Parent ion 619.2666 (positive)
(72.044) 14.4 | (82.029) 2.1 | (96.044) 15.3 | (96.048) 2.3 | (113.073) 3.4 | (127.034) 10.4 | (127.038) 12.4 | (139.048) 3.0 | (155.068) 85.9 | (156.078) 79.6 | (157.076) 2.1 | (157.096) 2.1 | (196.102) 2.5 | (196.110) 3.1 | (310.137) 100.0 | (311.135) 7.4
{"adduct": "[2M+H]+", "neutral_mass": "309.1289", "formula": "C15H17F2N3O2", "fragments": "127.034 C7H5F2+; 113.073 C5H9N2O+; 96.044 C5H6NO+", "smiles": "CCC(NC(=O)NCc1cc(C)no1)c1ccc(F)cc1F", "instrument": "Bruker timsTOF Pro 2", "collision_energy": "40 eV", "ccs": "231.5"}
